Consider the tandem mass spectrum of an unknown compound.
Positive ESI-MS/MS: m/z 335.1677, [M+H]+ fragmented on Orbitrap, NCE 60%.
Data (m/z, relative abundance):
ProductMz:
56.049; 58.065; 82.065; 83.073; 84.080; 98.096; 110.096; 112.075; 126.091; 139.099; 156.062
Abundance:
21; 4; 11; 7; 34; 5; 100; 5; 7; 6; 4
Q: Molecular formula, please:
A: C17H20F2N4O
Q: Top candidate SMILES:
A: CC(C(=O)Nc1ccc(F)c(F)c1)N1CCCC(n2cccn2)C1
